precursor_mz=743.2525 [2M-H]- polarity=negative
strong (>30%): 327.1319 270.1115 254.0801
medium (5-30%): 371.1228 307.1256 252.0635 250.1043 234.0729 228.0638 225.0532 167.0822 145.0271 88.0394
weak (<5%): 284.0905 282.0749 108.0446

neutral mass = 372.1297
formula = C17H19F3N2O4
smiles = CN(CC(=O)O)C(=O)C1CCC(=O)N(C)C1c1ccc(C(F)(F)F)cc1
name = 2-(N-methyl-1-{1-methyl-6-oxo-2-[4-(trifluoromethyl)phenyl]piperidin-3-yl}formamido)acetic acid
instrument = Bruker timsTOF Pro 2
collision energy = 60 eV
ccs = 254.1
